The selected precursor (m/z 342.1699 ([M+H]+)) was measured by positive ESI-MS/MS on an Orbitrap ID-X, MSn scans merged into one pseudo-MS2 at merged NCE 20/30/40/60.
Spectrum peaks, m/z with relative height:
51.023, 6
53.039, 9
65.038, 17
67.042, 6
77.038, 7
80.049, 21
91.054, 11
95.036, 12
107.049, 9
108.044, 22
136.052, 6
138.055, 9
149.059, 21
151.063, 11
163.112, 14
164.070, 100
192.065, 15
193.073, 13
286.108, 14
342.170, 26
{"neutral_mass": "341.1627", "precursor_ion": "C20H24NO4+", "fragments": "164.070 C9H10NO2+, 149.059 C9H9O2+, 80.049 C5H6N+", "diagnostic_ions": "91.054 = benzyl/tropylium, 77.038 = phenyl", "formula": "C20H23NO4", "rdbe": "10", "groups": "amide; alcohol; benzene ring", "smiles": "CCC(C(=O)NCCC(O)c1ccc2c(c1)OCO2)c1ccccc1"}
